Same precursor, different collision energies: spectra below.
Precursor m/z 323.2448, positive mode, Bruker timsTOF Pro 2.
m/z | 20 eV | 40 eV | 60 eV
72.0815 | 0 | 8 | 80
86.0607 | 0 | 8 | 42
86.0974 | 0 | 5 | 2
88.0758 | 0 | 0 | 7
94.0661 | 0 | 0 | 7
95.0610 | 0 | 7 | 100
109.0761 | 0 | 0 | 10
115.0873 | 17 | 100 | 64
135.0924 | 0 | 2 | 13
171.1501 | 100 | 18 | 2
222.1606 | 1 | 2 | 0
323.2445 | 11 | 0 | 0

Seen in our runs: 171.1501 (C9H19N2O+) tops the low-energy scan, 95.0610 (C5H7N2+) tops the high-energy scan.
1. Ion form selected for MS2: [M+H]+
2. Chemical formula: C17H30N4O2
3. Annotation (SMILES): CCN(CC(=O)NC(C)(C)C)CC1CCOC1c1ccnn1C
